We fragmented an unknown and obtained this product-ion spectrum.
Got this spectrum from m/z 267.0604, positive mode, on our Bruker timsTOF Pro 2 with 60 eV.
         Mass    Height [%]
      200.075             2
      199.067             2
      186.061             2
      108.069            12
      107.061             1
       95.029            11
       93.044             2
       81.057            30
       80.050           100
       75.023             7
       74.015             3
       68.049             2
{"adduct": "[M+H]+", "formula": "C12H11FN2O2S", "groups": "aniline nitrogen, sulfonamide, benzene ring, pyridine, aryl fluoride", "name": "4-fluoro-N-(6-methylpyridin-3-yl)benzene-1-sulfonamide", "smiles": "Cc1ccc(NS(=O)(=O)c2ccc(F)cc2)cn1"}
